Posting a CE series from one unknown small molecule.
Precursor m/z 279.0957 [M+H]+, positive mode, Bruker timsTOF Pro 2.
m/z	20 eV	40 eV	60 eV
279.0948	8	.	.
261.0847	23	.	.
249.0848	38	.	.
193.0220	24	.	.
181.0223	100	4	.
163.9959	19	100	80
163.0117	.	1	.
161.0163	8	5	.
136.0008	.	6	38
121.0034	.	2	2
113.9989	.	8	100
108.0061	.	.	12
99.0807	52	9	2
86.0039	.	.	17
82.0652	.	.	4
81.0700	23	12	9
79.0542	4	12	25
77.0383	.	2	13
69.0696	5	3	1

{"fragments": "261.0847 C11H12F3N2O2+, 249.0848 C10H12F3N2O2+, 193.0220 C6H4F3N2O2+, 181.0223 C5H4F3N2O2+, 163.9959 C5HF3NO2+, 136.0008 C4HF3NO+, 108.0061 C3HF3N+, 99.0807 C6H11O+", "formula": "C11H13F3N2O3", "smiles": "O=C(NCC1(CCO)CC1)c1ncoc1C(F)(F)F"}
